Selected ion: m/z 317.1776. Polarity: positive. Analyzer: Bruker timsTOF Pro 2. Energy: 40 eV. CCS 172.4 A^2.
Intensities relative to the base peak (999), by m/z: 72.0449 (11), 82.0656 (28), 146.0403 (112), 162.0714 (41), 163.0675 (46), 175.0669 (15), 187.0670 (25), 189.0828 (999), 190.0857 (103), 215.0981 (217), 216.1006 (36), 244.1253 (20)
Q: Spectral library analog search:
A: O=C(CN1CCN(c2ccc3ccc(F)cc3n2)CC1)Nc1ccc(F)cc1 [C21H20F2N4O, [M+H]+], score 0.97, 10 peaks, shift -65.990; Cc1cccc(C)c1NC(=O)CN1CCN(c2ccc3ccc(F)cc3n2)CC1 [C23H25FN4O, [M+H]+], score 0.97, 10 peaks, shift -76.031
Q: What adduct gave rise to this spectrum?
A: [M+H]+
Q: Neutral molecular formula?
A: C17H21FN4O
Q: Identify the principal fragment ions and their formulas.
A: 215.0981 C13H12FN2+; 189.0828 C11H10FN2+; 163.0675 C9H8FN2+; 146.0403 C9H5FN+
Q: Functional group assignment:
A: amide; tertiary amine; benzene ring; pyridine; piperazine; aryl fluoride
Q: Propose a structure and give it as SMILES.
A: CCNC(=O)CN1CCN(c2ccc3ccc(F)cc3n2)CC1
